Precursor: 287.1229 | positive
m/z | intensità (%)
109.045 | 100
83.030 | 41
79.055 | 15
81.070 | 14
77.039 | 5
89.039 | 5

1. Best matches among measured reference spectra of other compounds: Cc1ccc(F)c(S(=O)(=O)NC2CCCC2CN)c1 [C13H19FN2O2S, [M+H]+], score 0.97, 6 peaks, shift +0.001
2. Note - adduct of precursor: [M+H]+
3. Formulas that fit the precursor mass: C11H13F3N6 (+0.9 ppm), C13H19FN2O2S (+1.7 ppm), C8H15ClN10 (-4.7 ppm), C9H19FN2O7 (-7.0 ppm); 30 CHNOPSFCl formulas within 10 ppm
4. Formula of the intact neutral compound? C13H19FN2O2S
5. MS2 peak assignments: 109.045 C7H6F+; 89.039 C7H5+; 81.070 C6H9+; 79.055 C6H7+
6. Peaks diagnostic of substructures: 109.045 = fluorobenzyl
7. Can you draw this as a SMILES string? Cc1c(F)cccc1S(=O)(=O)NC1CCCC1CN
8. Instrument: Bruker timsTOF Pro 2
9. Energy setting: 60 eV
10. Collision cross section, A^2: 164.9
